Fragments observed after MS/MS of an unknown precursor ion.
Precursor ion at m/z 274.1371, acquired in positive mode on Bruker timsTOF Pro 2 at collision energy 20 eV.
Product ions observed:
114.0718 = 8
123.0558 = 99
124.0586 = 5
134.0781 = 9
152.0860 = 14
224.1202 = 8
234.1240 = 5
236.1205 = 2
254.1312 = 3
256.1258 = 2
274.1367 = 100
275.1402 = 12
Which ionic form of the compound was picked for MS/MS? [M+H]+
Empirical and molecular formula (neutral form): C12H17F2N3O2
Best-matching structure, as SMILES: OCC1CN(C(=O)c2cc(CC)n[nH]2)CCC1(F)F
What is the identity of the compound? [1-(3-ethyl-1H-pyrazole-5-carbonyl)-4,4-difluoropiperidin-3-yl]methanol
